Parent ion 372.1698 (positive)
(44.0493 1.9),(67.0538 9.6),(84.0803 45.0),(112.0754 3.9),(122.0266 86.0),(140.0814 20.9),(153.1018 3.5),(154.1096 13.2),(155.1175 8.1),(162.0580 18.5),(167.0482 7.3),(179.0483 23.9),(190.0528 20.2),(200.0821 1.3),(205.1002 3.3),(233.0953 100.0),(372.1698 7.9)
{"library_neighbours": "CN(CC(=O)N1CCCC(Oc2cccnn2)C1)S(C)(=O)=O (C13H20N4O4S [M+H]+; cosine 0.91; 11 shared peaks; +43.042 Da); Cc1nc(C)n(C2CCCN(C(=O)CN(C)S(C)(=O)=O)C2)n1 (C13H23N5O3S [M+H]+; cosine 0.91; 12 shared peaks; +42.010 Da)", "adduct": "[M+H]+", "formula": "C15H25N5O4S", "precursor_ion": "C15H26N5O4S+", "diagnostic_ions": "84.0803 = tetrahydropyridinium (piperidine type)", "smiles": "N(C)(CC(=O)N1CCCC(Oc2nccnc2N(C)C)C1)S(C)(=O)=O", "instrument": "Orbitrap ID-X", "collision_energy": "NCE 30%"}
